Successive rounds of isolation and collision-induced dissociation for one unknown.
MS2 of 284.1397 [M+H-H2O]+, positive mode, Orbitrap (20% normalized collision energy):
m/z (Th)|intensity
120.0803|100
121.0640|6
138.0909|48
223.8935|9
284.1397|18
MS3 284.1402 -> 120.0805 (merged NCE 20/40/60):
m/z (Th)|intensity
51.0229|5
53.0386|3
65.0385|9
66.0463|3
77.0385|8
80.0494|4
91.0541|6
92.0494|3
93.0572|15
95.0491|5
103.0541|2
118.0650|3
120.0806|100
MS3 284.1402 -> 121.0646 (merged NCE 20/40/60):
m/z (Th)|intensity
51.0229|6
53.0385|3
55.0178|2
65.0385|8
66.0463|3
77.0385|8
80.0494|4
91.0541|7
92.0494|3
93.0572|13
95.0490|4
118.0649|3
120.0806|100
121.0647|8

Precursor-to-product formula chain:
C16H18N3O2+ -(C8H8N2O2)-> C8H10N+
C16H18N3O2+ -(C8H9N3O)-> C8H9O+
Formula	C16H19N3O3
Np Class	Alkaloids > Anthranilic acid alkaloids
Smiles	c1(=O)c2ccccc2ncn1CC(=O)CC1NCCCC1O
Name	Febrifugine
